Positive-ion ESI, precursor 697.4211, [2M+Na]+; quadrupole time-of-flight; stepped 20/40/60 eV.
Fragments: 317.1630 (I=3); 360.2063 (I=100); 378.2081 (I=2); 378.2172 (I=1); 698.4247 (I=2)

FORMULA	C21H27N3O
FRAGMENTS	317.1630 C19H22N2NaO+
GROUPS	amide, tertiary amine, benzene ring, pyridine
SMILES	Cc1nc2ccccc2cc1C(=O)N1CCCN(C2CCCC2)CC1
